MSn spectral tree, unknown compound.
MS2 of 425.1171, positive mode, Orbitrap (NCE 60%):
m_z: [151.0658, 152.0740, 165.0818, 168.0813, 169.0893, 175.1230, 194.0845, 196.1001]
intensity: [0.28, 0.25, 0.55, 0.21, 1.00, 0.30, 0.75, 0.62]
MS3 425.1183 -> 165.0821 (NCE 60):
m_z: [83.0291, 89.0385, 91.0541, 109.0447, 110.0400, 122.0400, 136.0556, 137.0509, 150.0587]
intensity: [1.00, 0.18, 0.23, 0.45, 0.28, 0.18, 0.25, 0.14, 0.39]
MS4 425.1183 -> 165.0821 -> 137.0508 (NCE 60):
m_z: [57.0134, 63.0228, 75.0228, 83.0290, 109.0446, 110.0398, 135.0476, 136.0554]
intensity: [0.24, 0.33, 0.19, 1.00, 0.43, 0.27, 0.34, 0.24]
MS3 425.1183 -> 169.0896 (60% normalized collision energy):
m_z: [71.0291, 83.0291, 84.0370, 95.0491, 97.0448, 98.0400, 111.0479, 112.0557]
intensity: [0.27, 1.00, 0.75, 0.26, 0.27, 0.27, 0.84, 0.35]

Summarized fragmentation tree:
C19H22FN2O6S+ -(C10H12O6S)-> C9H10FN2+ -(C2H4)-> C7H6FN2+
- Precursor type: [M+H]+
- Based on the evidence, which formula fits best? C19H21FN2O6S
- Translate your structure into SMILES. c1(S(=O)(=O)Nc2cc(F)cc(N3CCOCC3)c2)ccc(OCC)c(C(=O)O)c1
